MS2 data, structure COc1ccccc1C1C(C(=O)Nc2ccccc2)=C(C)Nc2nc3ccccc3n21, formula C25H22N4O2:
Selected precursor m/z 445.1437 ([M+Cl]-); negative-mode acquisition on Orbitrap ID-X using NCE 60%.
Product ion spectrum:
n	mz	Abund	annotation
1	92.0499	0.06	C6H6N-
2	132.0559	0.05
3	182.0713	1.00
4	198.0662	0.12
5	211.0741	0.29
6	243.0638	0.06
7	258.1026	0.24	C17H12N3-
8	302.0925	0.26	C18H12N3O2-
